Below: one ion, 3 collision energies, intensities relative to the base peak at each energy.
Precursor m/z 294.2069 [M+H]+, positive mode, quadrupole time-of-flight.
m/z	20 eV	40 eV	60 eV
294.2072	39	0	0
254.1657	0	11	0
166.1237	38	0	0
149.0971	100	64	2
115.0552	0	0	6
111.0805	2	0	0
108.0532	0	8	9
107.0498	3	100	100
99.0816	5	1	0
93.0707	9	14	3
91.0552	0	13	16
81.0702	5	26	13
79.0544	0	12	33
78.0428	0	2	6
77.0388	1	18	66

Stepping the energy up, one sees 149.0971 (C10H13O+) lose its lead to 107.0498 (C7H7O+).
1. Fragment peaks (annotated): 166.1237 C10H16NO+, 149.0971 C10H13O+, 107.0498 C7H7O+, 93.0707 C7H9+, 91.0552 C7H7+, 81.0702 C6H9+, 79.0544 C6H7+, 77.0388 C6H5+
2. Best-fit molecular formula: C17H27NO3
3. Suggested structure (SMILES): CC(C)Oc1cccc(CNC2(CCO)CCOCC2)c1
